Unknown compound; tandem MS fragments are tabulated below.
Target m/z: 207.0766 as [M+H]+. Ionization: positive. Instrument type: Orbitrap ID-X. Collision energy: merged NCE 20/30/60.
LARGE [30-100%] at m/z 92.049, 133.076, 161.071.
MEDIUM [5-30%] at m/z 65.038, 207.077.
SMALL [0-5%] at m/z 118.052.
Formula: C10H10N2O3
Smiles: Cn1c(=O)n(CC(=O)O)c2ccccc21
